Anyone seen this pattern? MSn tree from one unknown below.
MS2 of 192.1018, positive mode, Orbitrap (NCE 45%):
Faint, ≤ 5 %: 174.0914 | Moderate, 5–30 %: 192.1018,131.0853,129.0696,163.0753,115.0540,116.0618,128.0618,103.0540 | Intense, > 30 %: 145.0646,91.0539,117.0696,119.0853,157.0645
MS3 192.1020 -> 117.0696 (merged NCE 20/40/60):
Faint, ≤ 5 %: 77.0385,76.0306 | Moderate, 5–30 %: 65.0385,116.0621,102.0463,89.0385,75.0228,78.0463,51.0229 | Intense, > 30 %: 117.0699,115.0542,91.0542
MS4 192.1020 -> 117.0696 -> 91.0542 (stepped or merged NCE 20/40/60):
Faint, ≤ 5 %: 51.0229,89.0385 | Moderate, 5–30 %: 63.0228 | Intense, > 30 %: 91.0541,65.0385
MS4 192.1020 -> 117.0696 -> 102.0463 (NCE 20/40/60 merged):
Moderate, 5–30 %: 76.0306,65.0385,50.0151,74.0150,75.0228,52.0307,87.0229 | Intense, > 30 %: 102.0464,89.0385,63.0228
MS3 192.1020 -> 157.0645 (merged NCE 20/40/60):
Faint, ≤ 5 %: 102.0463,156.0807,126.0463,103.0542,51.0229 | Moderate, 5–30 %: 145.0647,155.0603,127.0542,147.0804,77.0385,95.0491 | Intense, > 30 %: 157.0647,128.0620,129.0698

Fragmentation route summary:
C11H14NO2+ -(C2H5NO2)-> C9H9+ -(C2H2)-> C7H7+
C11H14NO2+ -(C2H5NO2)-> C9H9+ -(CH3)-> C8H6+
C11H14NO2+ -(H5NO)-> C11H9O+
1. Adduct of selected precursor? [M+H]+
2. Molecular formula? C11H13NO2
3. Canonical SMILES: O=C(O)c1ccc2c(c1)CCNCC2
